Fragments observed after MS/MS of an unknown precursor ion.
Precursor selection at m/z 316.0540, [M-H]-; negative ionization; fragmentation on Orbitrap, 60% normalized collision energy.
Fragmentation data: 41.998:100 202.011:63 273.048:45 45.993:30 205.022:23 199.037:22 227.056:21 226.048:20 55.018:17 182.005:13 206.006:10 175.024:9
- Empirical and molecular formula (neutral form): C12H10F3N3O4
- Inferred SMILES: N1C(=O)N(c2ccc([N+](=O)[O-])c(C(F)(F)F)c2)C(=O)C1(C)C
- What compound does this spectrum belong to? nilutamide
